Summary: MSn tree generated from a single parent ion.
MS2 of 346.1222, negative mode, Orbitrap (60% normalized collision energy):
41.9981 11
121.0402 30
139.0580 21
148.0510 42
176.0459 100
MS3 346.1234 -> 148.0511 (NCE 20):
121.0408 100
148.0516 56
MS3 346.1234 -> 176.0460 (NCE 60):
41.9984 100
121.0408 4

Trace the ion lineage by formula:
C17H20N3O3S- -(C10H14O2S)-> C7H6N3O-
adduct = [M-H]-
formula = C17H21N3O3S
smiles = CS(=O)(=O)C1CCCN(C(=O)c2cnn(-c3ccccc3)c2)CC1
